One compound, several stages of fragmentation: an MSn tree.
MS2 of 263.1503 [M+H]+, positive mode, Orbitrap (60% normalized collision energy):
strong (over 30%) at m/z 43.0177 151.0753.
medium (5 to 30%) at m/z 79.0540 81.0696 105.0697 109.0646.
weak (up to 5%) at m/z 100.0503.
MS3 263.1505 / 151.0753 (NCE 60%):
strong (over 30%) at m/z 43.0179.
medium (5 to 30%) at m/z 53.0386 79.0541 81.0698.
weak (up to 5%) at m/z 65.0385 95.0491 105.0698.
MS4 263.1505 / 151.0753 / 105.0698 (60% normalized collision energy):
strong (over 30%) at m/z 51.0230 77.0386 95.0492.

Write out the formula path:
C13H19N4O2+, minus C4H8N4 gives C9H11O2+, minus CH2O2 gives C8H9+
Formula: C13H18N4O2
Smiles: c1(CN(C)C(=O)c2cc(C(C)C)oc2C)ncn[nH]1
